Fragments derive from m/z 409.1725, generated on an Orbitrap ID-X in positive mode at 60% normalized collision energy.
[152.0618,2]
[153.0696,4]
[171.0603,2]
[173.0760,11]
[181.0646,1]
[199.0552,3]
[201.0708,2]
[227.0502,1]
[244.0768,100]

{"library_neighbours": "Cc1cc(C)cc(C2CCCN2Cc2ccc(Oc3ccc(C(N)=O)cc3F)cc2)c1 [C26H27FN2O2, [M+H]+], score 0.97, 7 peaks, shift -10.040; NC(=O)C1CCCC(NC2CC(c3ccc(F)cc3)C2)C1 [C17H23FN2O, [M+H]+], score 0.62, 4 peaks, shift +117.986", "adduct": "[M+H]+", "candidate_formulas": "C24H22F2N2O2 (+0.7 ppm), C23H27ClF2O2 (-3.8 ppm), C17H19F3N8O (+4.5 ppm); 79 CHNOPSFCl formulas within 5 ppm", "formula": "C24H22F2N2O2", "smiles": "NC(=O)c1ccc(Oc2ccc(CN3CCCC3c3cccc(F)c3)cc2)c(F)c1"}
